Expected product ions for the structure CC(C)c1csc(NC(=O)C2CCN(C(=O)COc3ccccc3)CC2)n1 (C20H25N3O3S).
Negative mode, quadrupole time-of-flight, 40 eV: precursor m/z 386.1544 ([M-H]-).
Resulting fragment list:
92.0509:22 93.0353:284 97.9948:212 140.0414:97 141.0494:866 150.0681:92 152.0827:147 250.1021:599 252.1179:999 286.1207:527 386.1553:296
